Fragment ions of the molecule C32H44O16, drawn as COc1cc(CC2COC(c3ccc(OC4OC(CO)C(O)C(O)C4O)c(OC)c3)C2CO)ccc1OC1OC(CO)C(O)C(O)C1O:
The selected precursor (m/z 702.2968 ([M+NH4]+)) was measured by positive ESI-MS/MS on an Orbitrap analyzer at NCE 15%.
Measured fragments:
Tall [> 30 %]: 219.1020 [C13H15O3+]
Medium [5–30 %]: 237.1125 [C13H17O4+]
